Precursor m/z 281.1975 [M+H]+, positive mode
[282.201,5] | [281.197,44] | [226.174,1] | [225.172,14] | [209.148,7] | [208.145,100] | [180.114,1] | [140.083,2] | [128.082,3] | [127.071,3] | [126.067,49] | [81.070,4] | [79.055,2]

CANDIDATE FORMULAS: C14H24N4O2 (+1.1 ppm), C9H25ClN8 (+4.1 ppm), C12H29N2O3P (-4.8 ppm), C12H23F3N4 (+9.8 ppm); 7 CHNOPSFCl formulas within 10 ppm
FORMULA: C14H24N4O2
FRAGMENTS: 225.172 C11H21N4O+, 208.145 C11H18N3O+, 126.067 C5H8N3O+, 81.070 C6H9+
RDBE: 5
SMILES: O=c1n(C)nc(CC2CCCCC2NC(=O)CC)n1C
NAME: N-[(1R,2R)-2-[(1,4-dimethyl-5-oxo-4,5-dihydro-1H-1,2,4-triazol-3-yl)methyl]cyclohexyl]propanamide
INSTRUMENT: Bruker timsTOF Pro 2
COLLISION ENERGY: stepped 20/40/60 eV
CCS: 167.9
